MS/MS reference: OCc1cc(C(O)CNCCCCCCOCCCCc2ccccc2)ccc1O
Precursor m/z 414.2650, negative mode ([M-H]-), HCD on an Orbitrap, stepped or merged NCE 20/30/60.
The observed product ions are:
Intense [> 30 %]: 394.237 396.254 414.266. Moderate [5–30 %]: 93.034 106.042 133.053 160.039 161.047 163.063 366.242 378.242. Faint [≤ 5 %]: 91.055 107.050 118.066 119.050 134.037 146.060 158.060 159.068 234.149.
